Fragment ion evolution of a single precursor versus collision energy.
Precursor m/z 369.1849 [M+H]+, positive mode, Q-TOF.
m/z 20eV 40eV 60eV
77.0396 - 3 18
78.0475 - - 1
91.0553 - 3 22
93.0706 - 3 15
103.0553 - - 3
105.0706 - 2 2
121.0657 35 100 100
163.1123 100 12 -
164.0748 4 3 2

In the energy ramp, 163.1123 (C11H15O+) starts as the base peak and 121.0657 (C8H9O+) ends as it.
1. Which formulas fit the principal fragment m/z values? 163.1123 C11H15O+; 121.0657 C8H9O+; 93.0706 C7H9+; 91.0553 C7H7+; 77.0396 C6H5+
2. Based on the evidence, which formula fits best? C18H28N2O4S
3. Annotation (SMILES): O=S1(=O)CC(NC(=O)NCc2ccc(C)cc2OC(C)C)CCC1C
